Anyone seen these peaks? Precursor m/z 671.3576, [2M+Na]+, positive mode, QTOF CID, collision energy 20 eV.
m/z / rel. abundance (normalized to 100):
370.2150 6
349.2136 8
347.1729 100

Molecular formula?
C20H24N2O2
Formula, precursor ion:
C40H48N4NaO4+
Major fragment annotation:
347.1729 C20H24N2NaO2+
